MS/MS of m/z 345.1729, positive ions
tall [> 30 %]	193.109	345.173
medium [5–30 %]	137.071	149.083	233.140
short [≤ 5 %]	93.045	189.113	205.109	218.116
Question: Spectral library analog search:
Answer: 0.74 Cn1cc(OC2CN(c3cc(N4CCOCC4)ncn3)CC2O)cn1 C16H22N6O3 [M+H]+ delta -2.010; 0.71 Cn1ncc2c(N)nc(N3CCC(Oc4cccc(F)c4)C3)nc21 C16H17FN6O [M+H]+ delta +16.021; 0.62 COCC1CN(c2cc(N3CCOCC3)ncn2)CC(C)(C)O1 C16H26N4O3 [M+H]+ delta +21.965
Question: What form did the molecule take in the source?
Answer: [M+H]+
Question: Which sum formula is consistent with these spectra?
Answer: C18H21FN4O2
Question: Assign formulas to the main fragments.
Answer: 233.140 C12H17N4O+, 193.109 C9H13N4O+, 149.083 C7H9N4+
Question: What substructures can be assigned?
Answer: benzene ring; morpholine; pyrrolidine; pyrimidine; aryl fluoride
Question: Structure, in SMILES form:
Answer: c1c(N2CCOCC2)ncnc1N1CCC(Oc2cccc(F)c2)C1
Question: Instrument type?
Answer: Bruker timsTOF Pro 2
Question: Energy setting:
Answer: stepped 20/40/60 eV
Question: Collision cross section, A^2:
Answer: 187.6
